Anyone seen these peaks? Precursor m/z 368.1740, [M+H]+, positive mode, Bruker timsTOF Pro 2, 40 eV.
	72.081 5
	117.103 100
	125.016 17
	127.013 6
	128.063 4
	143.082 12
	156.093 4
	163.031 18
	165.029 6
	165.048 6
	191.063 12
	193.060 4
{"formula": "C18H26ClN3O3", "fragments": "163.031 C10H8Cl+, 125.016 C7H6Cl+, 117.103 C5H13N2O+", "diagnostic_ions": "125.016 = chlorobenzyl", "groups": "amide, urea, benzene ring, aryl chloride", "smiles": "CCNC(=O)C(C)NC(=O)NCC1(c2cccc(Cl)c2)CCOCC1"}
